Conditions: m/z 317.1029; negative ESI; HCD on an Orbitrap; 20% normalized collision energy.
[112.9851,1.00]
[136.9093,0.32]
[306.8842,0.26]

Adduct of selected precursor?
[M-H]-
Which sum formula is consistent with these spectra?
C17H18O6
